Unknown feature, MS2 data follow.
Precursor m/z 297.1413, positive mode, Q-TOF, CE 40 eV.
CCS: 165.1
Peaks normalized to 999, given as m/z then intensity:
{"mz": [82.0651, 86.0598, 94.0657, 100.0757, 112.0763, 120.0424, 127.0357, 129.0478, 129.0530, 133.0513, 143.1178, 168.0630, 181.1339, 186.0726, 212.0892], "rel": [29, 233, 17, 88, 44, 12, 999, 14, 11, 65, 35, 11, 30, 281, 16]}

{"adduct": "[M+H]+", "formula": "C15H18F2N2O2", "smiles": "CN(CCC(=O)NC1CC1)C(=O)Cc1cccc(F)c1F"}
